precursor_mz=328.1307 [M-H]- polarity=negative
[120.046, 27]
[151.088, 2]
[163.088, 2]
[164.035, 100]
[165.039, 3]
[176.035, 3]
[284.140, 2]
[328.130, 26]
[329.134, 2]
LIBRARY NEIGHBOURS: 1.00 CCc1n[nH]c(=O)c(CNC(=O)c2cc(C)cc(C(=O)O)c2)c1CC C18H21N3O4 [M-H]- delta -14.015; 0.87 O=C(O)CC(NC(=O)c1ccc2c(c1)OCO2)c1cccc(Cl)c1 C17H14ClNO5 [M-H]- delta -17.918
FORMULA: C17H19N3O4
GROUPS: carboxylic acid, amide, benzene ring
SMILES: CCc1n[nH]c(=O)c(CNC(=O)c2cccc(C(=O)O)c2)c1CC
INSTRUMENT: Bruker timsTOF Pro 2
COLLISION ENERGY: 20 eV
CCS: 181.0
